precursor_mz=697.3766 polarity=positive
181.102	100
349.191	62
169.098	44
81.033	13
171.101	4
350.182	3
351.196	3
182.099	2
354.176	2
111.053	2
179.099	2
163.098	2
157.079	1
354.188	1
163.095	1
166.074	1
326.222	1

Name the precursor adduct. [2M+H]+. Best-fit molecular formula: C22H24N2O2. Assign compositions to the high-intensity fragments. 349.191 C22H25N2O2+, 181.102 C14H13+, 169.098 C8H13N2O2+, 81.033 C5H5O+. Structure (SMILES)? CC(NCC(=O)N(C)Cc1ccco1)c1ccc(-c2ccccc2)cc1. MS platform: Bruker timsTOF Pro 2. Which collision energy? stepped 20/40/60 eV. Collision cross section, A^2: 269.5.
